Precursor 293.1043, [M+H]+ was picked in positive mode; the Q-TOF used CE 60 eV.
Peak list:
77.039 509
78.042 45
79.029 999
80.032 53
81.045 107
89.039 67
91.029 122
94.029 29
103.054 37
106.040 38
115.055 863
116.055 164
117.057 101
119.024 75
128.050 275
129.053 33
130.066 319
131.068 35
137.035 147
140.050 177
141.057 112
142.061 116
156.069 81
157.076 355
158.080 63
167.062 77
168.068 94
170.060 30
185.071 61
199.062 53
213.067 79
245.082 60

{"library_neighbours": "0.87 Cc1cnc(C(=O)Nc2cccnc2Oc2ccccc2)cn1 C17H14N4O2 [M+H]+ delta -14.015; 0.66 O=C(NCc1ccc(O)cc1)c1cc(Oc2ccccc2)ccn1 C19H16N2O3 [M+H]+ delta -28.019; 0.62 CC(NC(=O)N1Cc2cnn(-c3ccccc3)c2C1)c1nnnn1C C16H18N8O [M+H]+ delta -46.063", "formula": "C16H12N4O2", "precursor_ion": "C16H13N4O2+", "fragments": "157.076 C10H9N2+, 140.050 C10H6N+, 137.035 C6H5N2O2+, 79.029 C4H3N2+, 77.039 C6H5+", "diagnostic_ions": "77.039 = phenyl", "groups": "amide; benzene ring; pyridine", "smiles": "O=C(Nc1cccnc1Oc1ccccc1)c1cnccn1"}
